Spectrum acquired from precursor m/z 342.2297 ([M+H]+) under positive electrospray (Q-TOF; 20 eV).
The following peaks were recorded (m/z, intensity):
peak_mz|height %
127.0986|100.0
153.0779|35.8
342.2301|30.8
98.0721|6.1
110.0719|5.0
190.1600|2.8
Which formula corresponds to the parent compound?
C19H27N5O
Can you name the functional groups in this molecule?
urea; benzene ring
Structure, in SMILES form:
CCn1cnnc1CNC(=O)NCC1CCC(c2ccccc2)CC1
